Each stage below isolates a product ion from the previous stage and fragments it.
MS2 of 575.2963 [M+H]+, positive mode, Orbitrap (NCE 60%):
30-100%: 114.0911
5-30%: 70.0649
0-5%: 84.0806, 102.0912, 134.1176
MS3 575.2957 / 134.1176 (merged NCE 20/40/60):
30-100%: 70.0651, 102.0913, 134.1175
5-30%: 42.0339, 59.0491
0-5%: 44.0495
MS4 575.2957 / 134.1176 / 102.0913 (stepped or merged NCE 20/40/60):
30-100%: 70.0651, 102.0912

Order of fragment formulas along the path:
C30H43N2O9+, minus C24H27NO7 gives C6H16NO2+, minus CH4O gives C5H12NO+
Formula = C30H42N2O9
Class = Benzene and substituted derivatives / Benzophenones
Smiles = CCc1c(O)cc(O)c(C(=O)c2ccc(OCCN3CCOCC3)c(OC)c2)c1CC(=O)N(CCOC)CCOC
